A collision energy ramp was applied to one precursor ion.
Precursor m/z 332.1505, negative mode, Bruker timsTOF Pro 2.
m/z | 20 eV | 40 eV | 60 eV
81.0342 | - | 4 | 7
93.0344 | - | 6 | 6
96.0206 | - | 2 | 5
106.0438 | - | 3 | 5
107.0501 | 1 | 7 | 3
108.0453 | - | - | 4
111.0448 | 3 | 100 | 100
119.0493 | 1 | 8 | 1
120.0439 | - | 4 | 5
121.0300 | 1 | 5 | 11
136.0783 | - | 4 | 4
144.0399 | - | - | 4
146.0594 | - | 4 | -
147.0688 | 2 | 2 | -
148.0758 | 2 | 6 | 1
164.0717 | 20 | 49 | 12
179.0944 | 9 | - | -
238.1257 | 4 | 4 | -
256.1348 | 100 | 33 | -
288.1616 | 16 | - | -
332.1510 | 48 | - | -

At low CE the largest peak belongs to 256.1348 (C16H18NO2-); by high CE, 111.0448 (C6H7O2-) is largest.
{"adduct": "[M-H]-", "fragments": "288.1616 C17H22NO3-, 256.1348 C16H18NO2-, 164.0717 C9H10NO2-, 121.0300 C7H5O2-, 111.0448 C6H7O2-", "formula": "C18H23NO5", "smiles": "COCc1ccc(C2CCCN2C(C)c2cc(C)c(C(=O)O)o2)o1", "name": "5-(1-{2-[5-(methoxymethyl)furan-2-yl]pyrrolidin-1-yl}ethyl)-3-methylfuran-2-carboxylic acid"}
